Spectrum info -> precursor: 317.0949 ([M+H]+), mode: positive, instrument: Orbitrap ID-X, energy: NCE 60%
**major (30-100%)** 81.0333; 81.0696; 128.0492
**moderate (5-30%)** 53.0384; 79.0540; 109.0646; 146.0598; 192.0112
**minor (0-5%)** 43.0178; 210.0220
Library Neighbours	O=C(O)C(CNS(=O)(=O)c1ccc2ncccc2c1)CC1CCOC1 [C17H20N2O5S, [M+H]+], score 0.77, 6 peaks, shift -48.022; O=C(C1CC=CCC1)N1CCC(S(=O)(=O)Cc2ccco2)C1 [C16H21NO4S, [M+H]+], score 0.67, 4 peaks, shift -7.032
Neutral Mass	316.0882
Candidate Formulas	C15H18ClFO4 (-0.4 ppm), C16H16N2O3S (-1.7 ppm), C8H15ClF2N6O3 (+4.4 ppm), C10H22Cl2N4OS (-4.8 ppm); 34 CHNOPSFCl formulas within 5 ppm
Formula	C16H16N2O3S
Fragments	128.0492 C9H6N+; 81.0696 C6H9+; 81.0333 C5H5O+
Smiles	CC(Cc1ccoc1)NS(=O)(=O)c1cccc2cccnc12
